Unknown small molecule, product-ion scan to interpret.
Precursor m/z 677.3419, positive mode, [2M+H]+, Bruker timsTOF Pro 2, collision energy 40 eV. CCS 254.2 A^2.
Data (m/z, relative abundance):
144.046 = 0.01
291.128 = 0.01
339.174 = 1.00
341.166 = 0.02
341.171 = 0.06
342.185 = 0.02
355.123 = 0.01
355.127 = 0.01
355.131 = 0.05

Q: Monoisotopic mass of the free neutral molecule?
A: 338.1664
Q: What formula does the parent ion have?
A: C34H53N4O6S2+
Q: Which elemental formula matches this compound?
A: C17H26N2O3S
Q: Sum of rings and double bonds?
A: 6
Q: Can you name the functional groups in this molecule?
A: carboxylic acid, amide, piperidine, thiazole
Q: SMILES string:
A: Cc1nc(CC(C)C)c(C(=O)N2CCC(CCC(=O)O)CC2)s1
